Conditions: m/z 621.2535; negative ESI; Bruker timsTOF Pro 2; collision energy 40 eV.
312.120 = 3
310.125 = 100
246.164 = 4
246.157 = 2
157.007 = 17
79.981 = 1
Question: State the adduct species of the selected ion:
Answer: [2M-H]-
Question: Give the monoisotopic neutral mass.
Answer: 311.1304
Question: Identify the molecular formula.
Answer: C14H21N3O3S
Question: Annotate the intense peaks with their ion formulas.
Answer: 157.007 C5H5N2O2S-
Question: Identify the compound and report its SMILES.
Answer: CC1(C)C(CNC(=O)c2ccnc(S(N)(=O)=O)c2)C1(C)C
